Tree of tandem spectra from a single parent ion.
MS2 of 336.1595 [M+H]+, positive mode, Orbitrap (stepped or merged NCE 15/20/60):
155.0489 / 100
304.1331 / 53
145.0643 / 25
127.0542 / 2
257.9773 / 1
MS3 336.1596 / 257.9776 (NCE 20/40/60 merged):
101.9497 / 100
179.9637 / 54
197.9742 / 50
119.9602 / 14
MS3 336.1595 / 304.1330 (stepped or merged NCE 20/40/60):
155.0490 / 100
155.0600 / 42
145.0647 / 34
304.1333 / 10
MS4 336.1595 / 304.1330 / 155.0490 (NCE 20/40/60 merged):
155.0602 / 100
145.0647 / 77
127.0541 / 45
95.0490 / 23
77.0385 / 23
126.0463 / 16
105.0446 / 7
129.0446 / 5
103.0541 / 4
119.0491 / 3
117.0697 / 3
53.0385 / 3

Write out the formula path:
C21H22NO3+, minus CH4O gives C20H18NO2+, minus C9H11NO gives C11H7O+
{"formula": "C21H21NO3", "smiles": "c1cc(OC)cc(C(CNC(=O)c2cccc3ccccc23)OC)c1"}
